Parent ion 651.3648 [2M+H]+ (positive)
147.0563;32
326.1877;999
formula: C19H23N3O2
precursor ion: C38H47N6O4+
fragments: 326.1877 C19H24N3O2+; 147.0563 C8H7N2O+
name: N-(2-{bicyclo[2.2.1]heptan-2-yl}ethyl)-2-(4-oxo-1,4-dihydrocinnolin-1-yl)acetamide
smiles: O=C(Cn1ncc(=O)c2ccccc21)NCCC1CC2CCC1C2
instrument: Bruker timsTOF Pro 2
collision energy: 60 eV
ccs: 270.8
